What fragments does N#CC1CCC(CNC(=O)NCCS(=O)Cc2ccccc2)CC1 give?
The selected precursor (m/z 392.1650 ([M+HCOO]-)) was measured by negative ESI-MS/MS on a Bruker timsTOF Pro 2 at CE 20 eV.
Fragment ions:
strong (>30%): 180.1141 301.1116 346.1599 392.1650
medium (5-30%): 206.1294 236.0863 254.0971 255.1046
weak (<5%): 90.0016 192.1143 193.0797 296.1767
Collision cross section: 195.8
